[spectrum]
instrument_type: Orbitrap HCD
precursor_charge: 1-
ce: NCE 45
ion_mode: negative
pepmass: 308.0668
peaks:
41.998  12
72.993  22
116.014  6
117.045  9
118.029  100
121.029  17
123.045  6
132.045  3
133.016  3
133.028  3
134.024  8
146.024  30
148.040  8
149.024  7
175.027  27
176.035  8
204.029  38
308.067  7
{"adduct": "[M-H]-", "formula": "C16H11N3O4", "diagnostic_ions": "41.998 = cyanate", "name": "N-[3-(PYRIDIN-2-YL)-1,2-OXAZOL-5-YL]-2H-1,3-BENZODIOXOLE-5-CARBOXAMIDE", "smiles": "c12cc(C(=O)Nc3cc(-c4ccccn4)no3)ccc1OCO2"}
